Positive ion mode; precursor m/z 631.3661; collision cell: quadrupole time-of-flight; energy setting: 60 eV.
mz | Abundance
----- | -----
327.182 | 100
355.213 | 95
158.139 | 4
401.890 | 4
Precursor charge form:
[2M+Na]+
Molecular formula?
C16H24N4O2
Precursor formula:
C32H48N8NaO4+
